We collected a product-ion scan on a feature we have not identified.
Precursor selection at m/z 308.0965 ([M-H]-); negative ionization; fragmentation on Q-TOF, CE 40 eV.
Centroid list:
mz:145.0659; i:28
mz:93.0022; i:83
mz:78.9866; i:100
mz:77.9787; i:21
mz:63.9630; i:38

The [M-H]- assignment implies a neutral mass of 308.0965 + 1.0073 = 309.1038 Da.
Entry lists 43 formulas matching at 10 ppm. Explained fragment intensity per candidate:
C15H19NO4S +1.0 ppm, 100%
C9H20N5O3PS +4.3 ppm, 100%
C8H16FN7O3S +6.0 ppm, 100%
Tied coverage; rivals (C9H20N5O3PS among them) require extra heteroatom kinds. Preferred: C15H19NO4S, +1.0 ppm, RDBE 7.
Consistent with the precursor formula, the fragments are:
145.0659 C10H9O-, loss of C5H9NO3S
93.0022 C2H5O2S-, loss of C13H13NO2
78.9866 CH3O2S-, loss of C14H15NO2
77.9787 CH2O2S-, loss of C14H16NO2
63.9630 O2S-, loss of C15H18NO2
Fragment-to-structure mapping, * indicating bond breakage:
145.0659 *c1cc2cc(C)c(C)cc2o1
93.0022 *CS(C)(=O)=O
78.9866 *S(C)(=O)=O
77.9787 *S(C)(=O)=O
Formula C15H19NO4S - structure Cc1cc2cc(C(=O)NC(C)CS(C)(=O)=O)oc2cc1C.
